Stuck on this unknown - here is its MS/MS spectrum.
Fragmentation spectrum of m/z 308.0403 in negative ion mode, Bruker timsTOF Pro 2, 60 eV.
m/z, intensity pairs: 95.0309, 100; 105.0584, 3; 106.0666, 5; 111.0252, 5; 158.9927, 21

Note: [M-H]- assumed; M = 308.0403 + 1.0073 = 309.0476 Da.
formula_candidates=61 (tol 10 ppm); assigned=C14H12FNO4S; error=+1.5 ppm; rdbe=9
Key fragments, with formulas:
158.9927 C6H4FO2S-, loss of C8H7NO2
106.0666 C7H8N-, loss of C7H3FO4S
105.0584 C7H7N-, loss of C7H4FO4S
95.0309 C6H4F-, loss of C8H7NO4S
Suggested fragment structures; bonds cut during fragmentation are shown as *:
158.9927 *S(=O)(=O)c1ccc(F)cc1
106.0666 *Cc1cccc(N*)c1
105.0584 *Cc1cccc(N*)c1
95.0309 *c1ccc(F)cc1
We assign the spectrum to 2-[3-(4-fluorobenzenesulfonamido)phenyl]acetic acid, formula C14H12FNO4S, SMILES O=C(O)Cc1cccc(NS(=O)(=O)c2ccc(F)cc2)c1.
